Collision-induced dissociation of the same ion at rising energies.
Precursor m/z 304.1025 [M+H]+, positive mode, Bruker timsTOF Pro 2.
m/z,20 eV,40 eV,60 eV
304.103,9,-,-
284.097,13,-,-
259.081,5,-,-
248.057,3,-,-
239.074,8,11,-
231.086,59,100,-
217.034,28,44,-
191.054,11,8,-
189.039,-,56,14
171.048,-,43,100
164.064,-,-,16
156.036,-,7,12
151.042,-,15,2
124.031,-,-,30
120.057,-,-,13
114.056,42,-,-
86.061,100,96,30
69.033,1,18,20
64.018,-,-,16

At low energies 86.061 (C4H8NO+) dominates the spectrum; 171.048 (C6H5F2N4+) does so at high energies.
{"formula": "C11H12F3N5O2", "name": "2-methyl-2-{3-[1-methyl-3-(trifluoromethyl)-1H-pyrazol-4-yl]-1,2,4-oxadiazol-5-yl}propanamide", "smiles": "Cn1cc(-c2noc(C(C)(C)C(N)=O)n2)c(C(F)(F)F)n1"}
